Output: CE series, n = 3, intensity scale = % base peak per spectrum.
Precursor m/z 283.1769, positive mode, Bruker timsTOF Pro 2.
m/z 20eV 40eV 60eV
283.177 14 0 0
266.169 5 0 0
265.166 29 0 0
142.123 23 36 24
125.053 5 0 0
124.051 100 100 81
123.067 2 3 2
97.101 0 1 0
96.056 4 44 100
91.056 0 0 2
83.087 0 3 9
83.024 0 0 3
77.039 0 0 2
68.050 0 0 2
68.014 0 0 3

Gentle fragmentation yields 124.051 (C5H6N3O+) as the main ion, while stronger fragmentation makes 96.056 (C4H6N3+) the main ion.
ADDUCT	[M+H]+
FRAGMENTS	265.166 C13H21N4O2+; 142.123 C8H16NO+; 124.051 C5H6N3O+; 96.056 C4H6N3+
FORMULA	C13H22N4O3
SMILES	n1c(C)n[nH]c1CC(=O)NCC(CC(=O)O)CC(C)C
